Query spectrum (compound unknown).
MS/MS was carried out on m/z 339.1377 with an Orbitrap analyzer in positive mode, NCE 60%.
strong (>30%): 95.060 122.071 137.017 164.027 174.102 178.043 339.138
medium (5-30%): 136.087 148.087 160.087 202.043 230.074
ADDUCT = [M+H]+
PRECURSOR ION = C17H19N6S+
FORMULA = C17H18N6S
SMILES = Cc1cncnc1N1CC2CN(c3nc4cnccc4s3)CC2C1
